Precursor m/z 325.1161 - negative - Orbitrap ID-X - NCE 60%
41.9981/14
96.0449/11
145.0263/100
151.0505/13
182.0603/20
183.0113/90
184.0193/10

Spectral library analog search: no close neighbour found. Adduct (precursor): [M-H]-. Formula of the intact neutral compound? C16H17F3N2O2. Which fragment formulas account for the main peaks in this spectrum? 182.0603 C12H8NO-; 151.0505 C7H7N2O2-; 145.0263 C7H4F3-; 96.0449 C5H6NO-; 41.9981 CNO-. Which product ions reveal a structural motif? 41.9981 = cyanate. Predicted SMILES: O=C(NC1CC1)C1CCCN1C(=O)c1cccc(C(F)(F)F)c1.
